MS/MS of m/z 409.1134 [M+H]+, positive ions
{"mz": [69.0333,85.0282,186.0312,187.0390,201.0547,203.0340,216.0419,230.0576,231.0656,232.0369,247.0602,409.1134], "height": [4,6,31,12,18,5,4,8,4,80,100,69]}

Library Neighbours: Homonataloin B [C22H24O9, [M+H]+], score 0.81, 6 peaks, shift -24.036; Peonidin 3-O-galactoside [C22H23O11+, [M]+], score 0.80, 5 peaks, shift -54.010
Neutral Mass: 408.1056
Formula: C19H20O10
Class: 1-benzopyrans
Np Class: Polyketides / Chromanes / Chromones
Smiles: COc1c2ccoc2cc2oc(COC3OC(CO)C(O)C(O)C3O)cc(=O)c12
Name: Khelloside
Reported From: Ammi visnaga
Instrument: Orbitrap ID-X
Collision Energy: stepped or merged NCE 20/30/60
